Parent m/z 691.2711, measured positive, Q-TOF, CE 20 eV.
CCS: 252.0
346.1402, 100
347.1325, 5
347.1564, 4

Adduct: [2M+H]+
Formula: C17H19N3O5
